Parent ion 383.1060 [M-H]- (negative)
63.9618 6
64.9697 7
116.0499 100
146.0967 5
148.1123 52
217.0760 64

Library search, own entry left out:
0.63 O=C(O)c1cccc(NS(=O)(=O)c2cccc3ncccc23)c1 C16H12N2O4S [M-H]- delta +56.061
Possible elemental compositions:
C20H20N2O4S (-2.9 ppm), C8H24Cl2FN8O2P (+3.1 ppm), C17H30Cl2OS2 (+4.6 ppm); 81 CHNOPSFCl formulas within 5 ppm
Top-ranked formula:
C20H20N2O4S
Fragmentation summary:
148.1123 C10H14N-; 146.0967 C10H12N-; 116.0499 C8H6N-; 64.9697 HO2S-; 63.9618 O2S-
Structure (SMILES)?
CCCCN(c1ccccc1C(=O)O)S(=O)(=O)c1cccc2cccnc12
Which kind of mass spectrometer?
Orbitrap ID-X
Which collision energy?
NCE 60%
